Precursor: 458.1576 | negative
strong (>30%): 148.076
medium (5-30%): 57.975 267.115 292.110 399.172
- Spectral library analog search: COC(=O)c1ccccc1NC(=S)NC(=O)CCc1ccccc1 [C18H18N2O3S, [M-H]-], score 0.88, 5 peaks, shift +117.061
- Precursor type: [M-H]-
- Neutral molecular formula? C23H29N3O3S2
- Annotated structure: CN(C1CCCCC1)S(=O)(=O)c1ccc(NC(=S)NC(=O)CCc2ccccc2)cc1
- Which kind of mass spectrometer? Orbitrap ID-X
- CE: 20% (normalized)
